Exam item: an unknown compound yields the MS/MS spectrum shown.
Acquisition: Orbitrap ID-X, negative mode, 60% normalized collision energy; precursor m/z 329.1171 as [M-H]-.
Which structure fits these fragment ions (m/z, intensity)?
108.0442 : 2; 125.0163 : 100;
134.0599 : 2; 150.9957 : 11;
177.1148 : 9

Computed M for [M-H]-: 329.1171 + 1.0073 = 330.1244
Formula: C17H19ClN4O, -1.1 ppm, RDBE 10 (one of 31 candidates at 5 ppm).
Fragment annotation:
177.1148 C9H13N4-, loss of C8H5ClO
150.9957 C8H4ClO-, loss of C9H14N4
125.0163 C7H6Cl-, loss of C10H12N4O
Annotated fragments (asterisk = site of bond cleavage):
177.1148 *Nc1cnc(N2CCCCC2)nc1
150.9957 *C(=O)Cc1ccc(Cl)cc1
125.0163 *Cc1ccc(Cl)cc1
On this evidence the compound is 2-(4-CHLOROPHENYL)-N-[2-(PIPERIDIN-1-YL)PYRIMIDIN-5-YL]ACETAMIDE (C17H19ClN4O), SMILES O=C(Cc1ccc(Cl)cc1)Nc1cnc(N2CCCCC2)nc1.
